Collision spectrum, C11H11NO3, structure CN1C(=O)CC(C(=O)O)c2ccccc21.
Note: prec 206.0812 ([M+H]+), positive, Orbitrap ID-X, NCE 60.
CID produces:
intense, > 30 %: [91.0539 117.0571 132.0806 160.0757]
moderate, 5–30 %: [105.0696 115.0540 118.0649 130.0650 131.0729 142.0650 145.0521 146.0601]
faint, ≤ 5 %: [79.0539 103.0540 128.0494 132.0442]
